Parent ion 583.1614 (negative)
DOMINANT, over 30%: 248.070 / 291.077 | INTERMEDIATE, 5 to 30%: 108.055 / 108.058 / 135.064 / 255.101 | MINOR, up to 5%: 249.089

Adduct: [2M-H]-
Neutral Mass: 292.0839
Formula: C12H13ClN6O
Precursor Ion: C24H25Cl2N12O2-
Fragments: 291.077 C12H12ClN6O-; 248.070 C11H11ClN5-; 108.055 C5H6N3-
Smiles: NC(=O)c1cnc(N2CCC(c3nnc[nH]3)C2)c(Cl)c1
Instrument: Bruker timsTOF Pro 2
Collision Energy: 60 eV
Ccs: 272.1
